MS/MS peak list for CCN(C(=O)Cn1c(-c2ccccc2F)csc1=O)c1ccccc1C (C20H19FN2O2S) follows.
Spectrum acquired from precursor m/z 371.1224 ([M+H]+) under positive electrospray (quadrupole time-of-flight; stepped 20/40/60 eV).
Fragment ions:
# over 30%
148.1128 176.1077
# 5 to 30%
91.0547 [C7H7+] 93.0703 [C7H9+] 105.0704 [C8H9+] 118.0656 [C8H8N+] 120.0814 133.0528 [C8H7NO+] 134.0970 146.0607 148.0763 161.0842 371.1232 [C20H20FN2O2S+]
# up to 5%
77.0390 [C6H5+] 103.0543 [C8H7+] 132.0814 133.0891 [C9H11N+] 236.0180 [C11H7FNO2S+]
CCS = 186.3
